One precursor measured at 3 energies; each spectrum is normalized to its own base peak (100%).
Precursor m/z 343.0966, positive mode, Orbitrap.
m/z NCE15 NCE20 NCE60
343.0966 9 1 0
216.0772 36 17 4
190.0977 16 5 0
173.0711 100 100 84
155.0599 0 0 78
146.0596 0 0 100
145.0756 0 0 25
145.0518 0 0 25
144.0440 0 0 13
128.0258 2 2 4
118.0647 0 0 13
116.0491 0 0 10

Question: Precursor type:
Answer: [M+H]+
Question: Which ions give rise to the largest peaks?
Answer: 216.0772 C11H10N3O2+; 190.0977 C10H12N3O+; 173.0711 C10H9N2O+; 155.0599 C10H7N2+; 145.0756 C9H9N2+; 144.0440 C9H6NO+
Question: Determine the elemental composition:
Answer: C17H15ClN4O2
Question: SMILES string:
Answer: Cn1nc(CNC(=O)Nc2ccccc2Cl)c2ccccc2c1=O
